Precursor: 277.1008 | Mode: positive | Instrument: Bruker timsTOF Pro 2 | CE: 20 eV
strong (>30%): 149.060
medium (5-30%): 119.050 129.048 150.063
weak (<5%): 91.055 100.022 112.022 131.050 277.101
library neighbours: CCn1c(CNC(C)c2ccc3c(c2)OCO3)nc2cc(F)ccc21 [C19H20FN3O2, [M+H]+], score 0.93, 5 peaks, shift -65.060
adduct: [M+H]+
neutral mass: 276.0932
formula: C14H16N2O2S
diagnostic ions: 91.055 = benzyl/tropylium
smiles: Cc1ncsc1CNC(C)c1cccc2c1OCO2
